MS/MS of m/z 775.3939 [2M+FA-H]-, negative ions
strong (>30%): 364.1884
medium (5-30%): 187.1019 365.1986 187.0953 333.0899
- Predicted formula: C19H23N7O
- Ion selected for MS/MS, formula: C39H47N14O4-
- Top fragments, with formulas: 364.1884 C19H22N7O-
- Deduced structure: CC(C1CC1)n1cc(NC(=O)N2CCN(c3ccc(C#N)cn3)CC2)cn1
- Which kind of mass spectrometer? Bruker timsTOF Pro 2
- Energy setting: 20/40/60 eV combined
- CCS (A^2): 276.9
